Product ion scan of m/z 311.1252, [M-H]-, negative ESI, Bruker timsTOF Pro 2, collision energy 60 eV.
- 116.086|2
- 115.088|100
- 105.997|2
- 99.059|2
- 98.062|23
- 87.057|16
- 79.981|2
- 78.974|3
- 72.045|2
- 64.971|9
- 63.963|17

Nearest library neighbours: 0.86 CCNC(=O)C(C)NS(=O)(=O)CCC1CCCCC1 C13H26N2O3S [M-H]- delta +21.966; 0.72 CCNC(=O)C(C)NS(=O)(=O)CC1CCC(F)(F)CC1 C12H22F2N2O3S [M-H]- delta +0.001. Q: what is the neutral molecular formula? C12H22F2N2O3S. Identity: 2-[(2,2-difluorocyclohexyl)methanesulfonamido]-N-ethylpropanamide. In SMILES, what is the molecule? CCNC(=O)C(C)NS(=O)(=O)CC1CCCCC1(F)F.
